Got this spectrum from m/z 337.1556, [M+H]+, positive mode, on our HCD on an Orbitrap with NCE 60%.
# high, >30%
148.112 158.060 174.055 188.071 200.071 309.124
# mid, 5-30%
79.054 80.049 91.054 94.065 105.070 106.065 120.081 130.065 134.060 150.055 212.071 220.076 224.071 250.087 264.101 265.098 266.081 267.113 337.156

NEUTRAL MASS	336.1474
PRECURSOR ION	C20H21N2O3+
FRAGMENTS	309.124 C18H17N2O3+, 265.098 C16H13N2O2+, 250.087 C16H12NO2+, 224.071 C14H10NO2+, 158.060 C10H8NO+
NEUTRAL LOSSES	C2H4 (ethylene) to 309.124
DIAGNOSTIC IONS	91.054 = benzyl/tropylium
FORMULA	C20H20N2O3
RDBE	12
CLASS	Schizozygine alkaloids
NP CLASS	Alkaloids / Tyrosine alkaloids
GROUPS	lactam; tertiary amine; benzene ring; piperidine
SMILES	O=C1CC23C=CCN4CCC5c6cc7c(cc6N1C5(CC2)C43)OCO7
NAME	Schizozygine
